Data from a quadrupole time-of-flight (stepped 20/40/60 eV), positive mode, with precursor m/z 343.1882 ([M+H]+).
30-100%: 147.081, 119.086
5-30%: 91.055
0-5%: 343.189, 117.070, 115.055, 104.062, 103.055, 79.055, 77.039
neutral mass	342.1804
precursor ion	C17H23N6O2+
fragments	147.081 C10H11O+, 119.086 C9H11+, 117.070 C9H9+
diagnostic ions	77.039 = phenyl
formula	C17H22N6O2
rdbe	10
groups	amide, benzene ring, piperazine
smiles	Cc1cc(C)c(C(=O)N2CCN(C(=O)Cn3cnnn3)CC2)c(C)c1
